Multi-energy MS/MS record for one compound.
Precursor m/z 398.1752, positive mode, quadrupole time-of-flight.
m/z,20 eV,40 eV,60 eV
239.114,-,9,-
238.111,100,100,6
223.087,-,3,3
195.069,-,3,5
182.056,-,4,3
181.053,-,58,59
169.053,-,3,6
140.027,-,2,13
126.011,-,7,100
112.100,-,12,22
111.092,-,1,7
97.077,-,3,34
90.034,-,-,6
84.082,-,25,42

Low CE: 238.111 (C12H17ClN3+) most intense. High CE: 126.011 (C6H5ClN+) most intense.
Adduct	[M+H]+
Fragments	238.111 C12H17ClN3+; 181.053 C9H10ClN2+; 140.027 C7H7ClN+; 126.011 C6H5ClN+; 112.100 C6H12N2+; 97.077 C5H9N2+; 84.082 C5H10N+
Formula	C21H24ClN5O
Smiles	Cc1ccc(-c2noc(C(C)N3CCN(Cc4ccncc4Cl)CC3)n2)cc1
